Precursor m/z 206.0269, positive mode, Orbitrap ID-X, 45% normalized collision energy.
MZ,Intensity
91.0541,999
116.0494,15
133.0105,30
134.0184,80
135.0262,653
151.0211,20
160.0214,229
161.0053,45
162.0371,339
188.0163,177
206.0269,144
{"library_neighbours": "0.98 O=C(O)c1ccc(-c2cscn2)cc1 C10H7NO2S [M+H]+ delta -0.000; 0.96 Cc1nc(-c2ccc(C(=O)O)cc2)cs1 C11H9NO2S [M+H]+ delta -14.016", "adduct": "[M+H]+", "candidate_formulas": "C10H7NO2S (-0.6 ppm), C4H6F3NO5 (-0.9 ppm), C5H8ClN5S (+3.6 ppm); 5 CHNOPSFCl formulas within 5 ppm", "formula": "C10H7NO2S", "fragments": "188.0163 C10H6NOS+; 162.0371 C9H8NS+; 160.0214 C9H6NS+", "smiles": "O=C(O)c1cccc(-c2cscn2)c1", "name": "3-(1,3-thiazol-4-yl)benzoic acid"}
